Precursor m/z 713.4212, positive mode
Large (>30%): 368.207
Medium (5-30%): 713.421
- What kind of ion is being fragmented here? [2M+Na]+
- Provide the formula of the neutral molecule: C18H27N5O2
- MS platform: Bruker timsTOF Pro 2
- CE: stepped 20/40/60 eV
- Collision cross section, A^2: 263.5
